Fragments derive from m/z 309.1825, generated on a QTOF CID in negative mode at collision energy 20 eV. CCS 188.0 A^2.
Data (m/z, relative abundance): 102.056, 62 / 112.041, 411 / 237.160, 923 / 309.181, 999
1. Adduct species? [M-H]-
2. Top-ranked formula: C16H26N2O4
3. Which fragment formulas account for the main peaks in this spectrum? 237.160 C13H21N2O2-; 112.041 C5H6NO2-; 102.056 C4H8NO2-
4. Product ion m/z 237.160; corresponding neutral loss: C3H4O2
5. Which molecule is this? 3-{N-methyl-1-[1-(4-methylcyclohexyl)-5-oxopyrrolidin-3-yl]formamido}propanoic acid
6. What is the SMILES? CC1CCC(N2CC(C(=O)N(C)CCC(=O)O)CC2=O)CC1
